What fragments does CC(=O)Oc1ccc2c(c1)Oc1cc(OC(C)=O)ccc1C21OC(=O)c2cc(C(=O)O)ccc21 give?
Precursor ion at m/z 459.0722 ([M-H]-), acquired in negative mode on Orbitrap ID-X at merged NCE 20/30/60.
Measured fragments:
<peaks>
284.047=10
285.055=100
286.063=4
287.034=3
328.073=16
329.080=3
371.090=68
373.070=36
459.070=19
</peaks>
